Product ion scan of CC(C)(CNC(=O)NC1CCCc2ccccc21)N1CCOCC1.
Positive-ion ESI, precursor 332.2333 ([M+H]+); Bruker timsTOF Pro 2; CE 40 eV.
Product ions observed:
72.0808:68[C4H10N+] 88.0758:16[C4H10NO+] 91.0543:7[C7H7+] 115.0869:66[C5H11N2O+] 131.0861:100[C10H11+] 142.1231:3[C8H16NO+] 185.1290:4[C9H17N2O2+]
